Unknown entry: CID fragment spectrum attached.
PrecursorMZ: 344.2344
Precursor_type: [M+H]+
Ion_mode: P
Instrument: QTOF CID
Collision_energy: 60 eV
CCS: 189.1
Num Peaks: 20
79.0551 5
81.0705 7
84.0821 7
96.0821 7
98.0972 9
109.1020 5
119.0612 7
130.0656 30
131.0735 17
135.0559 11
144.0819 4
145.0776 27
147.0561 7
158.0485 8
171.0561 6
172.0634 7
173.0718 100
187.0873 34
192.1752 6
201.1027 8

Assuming [M+H]+, what neutral mass results? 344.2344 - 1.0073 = 343.2271 Da.
We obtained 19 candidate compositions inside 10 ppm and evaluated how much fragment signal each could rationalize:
C11H31FN7O2P +3.0 ppm, 41%
C20H29N3O2 +3.3 ppm, 95%
C15H30ClN7 +5.8 ppm, 74%
C13H26FN9O +7.8 ppm, 35%
Formula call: C20H29N3O2 | +3.3 ppm | RDBE 8
The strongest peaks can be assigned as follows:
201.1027 C12H13N2O+, loss of C8H17NO
187.0873 C11H11N2O+, loss of C9H19NO
173.0718 C10H9N2O+, loss of C10H21NO
158.0485 C9H6N2O+, loss of C11H24NO
147.0561 C8H7N2O+, loss of C12H23NO
145.0776 C9H9N2+, loss of C11H21NO2
135.0559 C7H7N2O+, loss of C13H23NO
98.0972 C6H12N+, loss of C14H18N2O2
96.0821 C6H10N+, loss of C14H20N2O2
Q: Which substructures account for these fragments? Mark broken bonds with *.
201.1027 *CCC(CC*)n1c(=O)[nH]c2ccccc21
147.0561 *C(*)n1c(=O)[nH]c2ccccc21
135.0559 *n1c(=O)[nH]c2ccccc21
98.0972 *CN1CCC(*)CC1
The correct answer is 1-[1-(3-cyclopentyl-2-hydroxypropyl)piperidin-4-yl]-2,3-dihydro-1H-1,3-benzodiazol-2-one, C20H29N3O2, SMILES c1(=O)[nH]c2ccccc2n1C1CCN(CC(O)CC2CCCC2)CC1.
